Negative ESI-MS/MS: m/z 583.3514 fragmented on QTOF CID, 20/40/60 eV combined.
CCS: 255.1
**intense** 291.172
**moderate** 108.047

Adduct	[2M-H]-
Neutral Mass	292.1787
Formula	C16H24N2O3
Smiles	Cc1cc(=O)[nH]cc1C(=O)NCC1CCOC1C(C)(C)C
